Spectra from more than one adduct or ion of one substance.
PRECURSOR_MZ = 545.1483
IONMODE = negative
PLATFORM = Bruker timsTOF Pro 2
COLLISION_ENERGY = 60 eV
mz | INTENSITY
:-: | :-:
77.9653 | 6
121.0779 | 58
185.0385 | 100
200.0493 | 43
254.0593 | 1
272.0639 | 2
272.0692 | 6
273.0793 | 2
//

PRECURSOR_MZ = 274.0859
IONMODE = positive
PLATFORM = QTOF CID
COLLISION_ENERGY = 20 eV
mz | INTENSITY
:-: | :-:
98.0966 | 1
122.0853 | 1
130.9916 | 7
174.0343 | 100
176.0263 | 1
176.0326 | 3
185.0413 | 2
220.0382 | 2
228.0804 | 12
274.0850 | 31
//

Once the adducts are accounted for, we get 273.0778 from 545.1483 as [2M-H]-; 273.0786 from 274.0859 as [M+H]+.
formula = C10H15N3O4S
fragments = from the [2M-H]- precursor, 200.0493 C7H10N3O2S-, 185.0385 C7H9N2O2S-, 121.0779 C7H9N2-, 77.9653 NO2S-
smiles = CC(NS(=O)(=O)c1cnn(CC2CC2)c1)C(=O)O
name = (2R)-2-[1-(cyclopropylmethyl)-1H-pyrazole-4-sulfonamido]propanoic acid
